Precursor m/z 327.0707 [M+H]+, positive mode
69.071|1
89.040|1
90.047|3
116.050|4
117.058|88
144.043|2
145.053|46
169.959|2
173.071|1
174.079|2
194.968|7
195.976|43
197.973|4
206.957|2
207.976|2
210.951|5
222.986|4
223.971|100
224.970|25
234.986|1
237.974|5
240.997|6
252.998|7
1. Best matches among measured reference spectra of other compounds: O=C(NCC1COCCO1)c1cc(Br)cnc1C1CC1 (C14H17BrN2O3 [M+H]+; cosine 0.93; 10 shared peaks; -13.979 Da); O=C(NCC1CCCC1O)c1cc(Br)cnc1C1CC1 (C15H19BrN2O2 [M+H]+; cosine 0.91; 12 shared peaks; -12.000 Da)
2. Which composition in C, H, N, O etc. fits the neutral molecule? C14H19BrN2O2
3. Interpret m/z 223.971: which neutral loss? C5H13NO
4. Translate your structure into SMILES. c1c(Br)cnc(C2CC2)c1C(=O)NCC(O)C(C)C
5. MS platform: Bruker timsTOF Pro 2
6. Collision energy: 40 eV
7. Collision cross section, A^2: 173.8
